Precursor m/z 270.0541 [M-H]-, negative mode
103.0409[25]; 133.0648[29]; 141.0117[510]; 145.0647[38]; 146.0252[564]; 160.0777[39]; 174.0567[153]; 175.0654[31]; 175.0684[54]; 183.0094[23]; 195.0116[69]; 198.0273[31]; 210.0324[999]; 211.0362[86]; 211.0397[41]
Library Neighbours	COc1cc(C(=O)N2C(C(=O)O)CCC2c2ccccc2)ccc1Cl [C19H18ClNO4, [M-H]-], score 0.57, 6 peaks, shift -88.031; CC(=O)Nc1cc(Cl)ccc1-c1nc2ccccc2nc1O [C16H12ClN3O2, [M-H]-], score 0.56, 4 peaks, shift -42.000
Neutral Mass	271.0611
Formula	C12H14ClNO4
Fragments	211.0397 C10H10ClNO2-, 210.0324 C10H9ClNO2-, 175.0654 C10H9NO2-, 174.0567 C10H8NO2-, 160.0777 C10H10NO-, 146.0252 C8H4NO2-, 141.0117 C7H6ClO-
Rdbe	6
Smiles	N(CC)(CC(=O)O)C(=O)c1ccc(Cl)c(OC)c1
Name	2-[1-(4-chloro-3-methoxyphenyl)-N-ethylformamido]acetic acid
Instrument	Bruker timsTOF Pro 2
Collision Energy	40 eV
Ccs	159.3
